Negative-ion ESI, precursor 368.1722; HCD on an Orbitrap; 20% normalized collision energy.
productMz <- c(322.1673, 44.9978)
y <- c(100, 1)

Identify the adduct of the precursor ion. [M+HCOO]-
What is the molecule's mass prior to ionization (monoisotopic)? 323.1746
From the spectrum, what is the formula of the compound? C18H21N5O
State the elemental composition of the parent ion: C19H22N5O3-
Key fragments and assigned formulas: 322.1673 C18H20N5O-
Rings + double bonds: 11
Common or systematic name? N-(CYCLOHEXYLMETHYL)-4-(5-METHYL-1,3,4-OXADIAZOL-2-YL)PHTHALAZIN-1-AMINE
Write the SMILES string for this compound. Cc1nnc(-c2nnc(NCC3CCCCC3)c3ccccc23)o1
